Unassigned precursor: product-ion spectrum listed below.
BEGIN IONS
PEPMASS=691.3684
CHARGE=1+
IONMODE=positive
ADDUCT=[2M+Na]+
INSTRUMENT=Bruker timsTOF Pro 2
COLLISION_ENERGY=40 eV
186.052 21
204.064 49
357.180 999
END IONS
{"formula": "C18H26N2O4", "smiles": "Cc1cc(C)c(CC(=O)NC(C(=O)O)C2CCCCCC2)c(=O)[nH]1"}
